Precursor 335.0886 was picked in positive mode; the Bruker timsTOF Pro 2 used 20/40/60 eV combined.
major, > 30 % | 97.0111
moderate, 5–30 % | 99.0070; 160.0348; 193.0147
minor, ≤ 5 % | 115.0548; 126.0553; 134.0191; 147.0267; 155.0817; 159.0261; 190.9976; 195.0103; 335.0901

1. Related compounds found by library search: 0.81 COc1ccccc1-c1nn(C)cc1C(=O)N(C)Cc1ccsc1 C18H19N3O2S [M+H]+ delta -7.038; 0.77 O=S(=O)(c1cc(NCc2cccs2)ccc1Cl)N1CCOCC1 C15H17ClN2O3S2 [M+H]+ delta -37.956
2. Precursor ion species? [M+H]+
3. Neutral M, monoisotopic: 334.0810
4. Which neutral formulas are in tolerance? C16H18N2O2S2 (+1.1 ppm), C17H19O3PS (+6.2 ppm), C16H10F4N4 (-8.5 ppm); 97 CHNOPSFCl formulas within 10 ppm
5. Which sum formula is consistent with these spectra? C16H18N2O2S2
6. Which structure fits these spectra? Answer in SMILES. O=C(NCc1ccsc1)C1(C(=O)NCc2ccsc2)CCC1
